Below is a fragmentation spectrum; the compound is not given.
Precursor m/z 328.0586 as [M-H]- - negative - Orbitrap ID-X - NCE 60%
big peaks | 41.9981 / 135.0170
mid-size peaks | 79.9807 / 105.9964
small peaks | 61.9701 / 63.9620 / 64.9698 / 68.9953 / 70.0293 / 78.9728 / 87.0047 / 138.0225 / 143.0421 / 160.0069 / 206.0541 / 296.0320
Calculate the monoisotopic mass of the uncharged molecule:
329.0657
Give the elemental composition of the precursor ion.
C10H13F3N3O4S-
Fragmentation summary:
135.0170 C4H2F3N2-; 105.9964 C2H4NO2S-; 79.9807 H2NO2S-; 63.9620 O2S-; 41.9981 CNO-
Peak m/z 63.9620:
O2S-
Which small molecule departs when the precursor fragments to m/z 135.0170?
C6H11NO4S
Do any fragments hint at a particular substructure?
41.9981 = cyanate
So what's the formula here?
C10H14F3N3O4S
Compute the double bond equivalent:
4
Does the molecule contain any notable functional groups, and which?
amide; methoxy; sulfonamide; pyrazole; trifluoromethyl
Which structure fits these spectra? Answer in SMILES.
COCCS(=O)(=O)NC(=O)C(C)n1ccc(C(F)(F)F)n1
